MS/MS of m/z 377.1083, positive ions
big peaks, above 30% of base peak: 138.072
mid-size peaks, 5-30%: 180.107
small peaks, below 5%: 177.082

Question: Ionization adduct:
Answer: [M+H]+
Question: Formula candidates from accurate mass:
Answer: C17H17FN4O3S (+1.3 ppm), C8H17F5N4O7 (-1.9 ppm), C13H21F4N2O2PS (+3.4 ppm), C15H22ClF4O2P (+7.5 ppm), C14H27Cl2FN2S2 (+8.9 ppm); 143 CHNOPSFCl formulas within 10 ppm
Question: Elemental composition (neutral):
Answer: C17H17FN4O3S
Question: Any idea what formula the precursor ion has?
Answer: C17H18FN4O3S+
Question: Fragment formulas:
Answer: 138.072 C8H9FN+
Question: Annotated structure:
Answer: Cc1noc2ncc(S(=O)(=O)N3CCN(c4ccccc4F)CC3)cc12
Question: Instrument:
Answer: Bruker timsTOF Pro 2
Question: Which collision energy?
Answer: 40 eV
Question: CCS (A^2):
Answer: 187.1
